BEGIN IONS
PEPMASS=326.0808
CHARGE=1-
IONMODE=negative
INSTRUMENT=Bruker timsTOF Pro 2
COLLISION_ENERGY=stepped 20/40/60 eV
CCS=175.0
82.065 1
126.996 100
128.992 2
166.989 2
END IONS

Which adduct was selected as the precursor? [M-H]-. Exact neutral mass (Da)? 327.0874. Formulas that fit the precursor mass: C7H15F5N5O2P (-0.8 ppm), C15H18ClNO5 (+2.2 ppm), C13H15ClFN5O2 (-5.4 ppm); 65 CHNOPSFCl formulas within 10 ppm. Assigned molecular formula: C15H18ClNO5. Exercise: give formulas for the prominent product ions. 126.996 C6H4ClO-. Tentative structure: c1ccc(Cl)c(OCC(=O)N2CCCC2(COC)C(=O)O)c1. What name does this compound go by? 1-[2-(2-chlorophenoxy)acetyl]-2-(methoxymethyl)pyrrolidine-2-carboxylic acid.
